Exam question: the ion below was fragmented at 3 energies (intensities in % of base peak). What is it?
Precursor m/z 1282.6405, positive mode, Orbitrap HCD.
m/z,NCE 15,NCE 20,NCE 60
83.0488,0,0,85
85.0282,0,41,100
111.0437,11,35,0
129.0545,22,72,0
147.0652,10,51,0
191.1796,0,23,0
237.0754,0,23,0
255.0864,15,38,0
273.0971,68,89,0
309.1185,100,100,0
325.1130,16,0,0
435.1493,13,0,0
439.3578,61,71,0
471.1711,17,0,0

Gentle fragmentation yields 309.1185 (C12H21O9+) as the main ion, while stronger fragmentation makes 85.0282 (C4H5O2+) the main ion.
ADDUCT: [M+NH4]+
FORMULA: C60H96O28
CLASS: Terpene glycosides
SMILES: CC1OC(OC2C(CO)OC(OCC3OC(OC(=O)C45CCC(C)(C)CC4C4=CCC6C7(C)CCC(OC8OC(C(=O)O)C(O)C(OC9OC(CO)C(O)C(O)C9O)C8O)C(C)(C)C7CCC6(C)C4(C)CC5)C(O)C(O)C3O)C(O)C2O)C(O)C(O)C1O
